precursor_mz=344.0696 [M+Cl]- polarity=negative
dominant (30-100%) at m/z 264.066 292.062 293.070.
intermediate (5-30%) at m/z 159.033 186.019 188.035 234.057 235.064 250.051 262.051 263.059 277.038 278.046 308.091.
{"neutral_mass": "309.1001", "formula": "C18H15NO4", "precursor_ion": "C18H15ClNO4-", "fragments": "293.070 C17H11NO4-; 292.062 C17H10NO4-; 264.066 C16H10NO3-; 263.059 C16H9NO3-; 250.051 C15H8NO3-", "smiles": "COc1cc(OC)c2c(=O)c(C(=O)c3ccccc3)c[nH]c2c1", "instrument": "Orbitrap ID-X", "collision_energy": "60% (normalized)"}
